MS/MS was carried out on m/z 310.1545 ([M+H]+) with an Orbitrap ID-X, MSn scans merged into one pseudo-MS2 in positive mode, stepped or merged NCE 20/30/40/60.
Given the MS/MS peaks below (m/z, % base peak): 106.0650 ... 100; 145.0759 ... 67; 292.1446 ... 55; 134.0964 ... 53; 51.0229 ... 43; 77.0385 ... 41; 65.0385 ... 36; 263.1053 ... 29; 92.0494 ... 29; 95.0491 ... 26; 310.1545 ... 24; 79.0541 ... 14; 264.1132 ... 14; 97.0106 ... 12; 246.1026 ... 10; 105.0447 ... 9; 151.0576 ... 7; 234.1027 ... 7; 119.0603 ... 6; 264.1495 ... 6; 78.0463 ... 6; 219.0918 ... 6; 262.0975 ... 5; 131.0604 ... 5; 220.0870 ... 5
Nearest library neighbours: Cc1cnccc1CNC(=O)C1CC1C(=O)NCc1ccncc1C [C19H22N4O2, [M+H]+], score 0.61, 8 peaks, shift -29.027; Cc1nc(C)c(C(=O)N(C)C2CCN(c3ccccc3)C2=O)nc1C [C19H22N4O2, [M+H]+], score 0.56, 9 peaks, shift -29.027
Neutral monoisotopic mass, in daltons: 309.1477
Formula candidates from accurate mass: C15H23ClF3N (+0.4 ppm), C18H19N3O2 (-1.6 ppm), C13H19F4N3O (+2.6 ppm), C11H16FN9O (+3.4 ppm), C13H22F3N3S (-4.6 ppm); 14 CHNOPSFCl formulas within 5 ppm
State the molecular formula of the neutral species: C18H19N3O2
Give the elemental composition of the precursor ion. C18H20N3O2+
Enter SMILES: CCN(C(=O)Cn1c(CO)nc2ccccc21)c1ccccc1
